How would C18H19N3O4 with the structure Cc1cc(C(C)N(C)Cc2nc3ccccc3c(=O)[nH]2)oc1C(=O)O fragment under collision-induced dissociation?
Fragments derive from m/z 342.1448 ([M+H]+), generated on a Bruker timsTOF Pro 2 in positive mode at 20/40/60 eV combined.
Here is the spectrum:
# MAJOR (>30%)
153.0553 [C8H9O3+], 190.0978 [C10H12N3O+]
# MODERATE (5-30%)
147.0556 [C8H7N2O+], 107.0495 [C7H7O+], 77.0391 [C6H5+], 79.0547 [C6H7+]
